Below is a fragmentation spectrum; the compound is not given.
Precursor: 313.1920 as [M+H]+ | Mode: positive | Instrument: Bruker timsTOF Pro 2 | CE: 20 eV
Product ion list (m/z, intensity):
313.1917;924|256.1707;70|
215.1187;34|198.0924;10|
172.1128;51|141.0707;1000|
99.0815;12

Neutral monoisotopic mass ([M+H]+): 313.1920 - 1.0073 = 312.1847 Da
Got 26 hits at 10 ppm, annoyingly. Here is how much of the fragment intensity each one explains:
C10H26FN6O2P +2.7 ppm, 99%
C19H24N2O2 +3.0 ppm, 99%
C24H24 -9.9 ppm, 85%
Coverage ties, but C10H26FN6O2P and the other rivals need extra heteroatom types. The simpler C19H24N2O2 is right (+3.0 ppm; RDBE 9).
Fragments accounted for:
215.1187 C13H15N2O+, loss of C6H10O
172.1128 C12H14N+, loss of C7H11NO2
141.0707 C11H9+, loss of C8H16N2O2
Q: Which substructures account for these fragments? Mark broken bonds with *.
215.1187 *NC(=O)N(C)Cc1ccc2ccccc2c1
172.1128 *N(C)Cc1ccc2ccccc2c1
141.0707 *Cc1ccc2ccccc2c1
We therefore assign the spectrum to N(C(=O)N(C)Cc1ccc2ccccc2c1)C(C)C1CCCO1, a compound of formula C19H24N2O2.
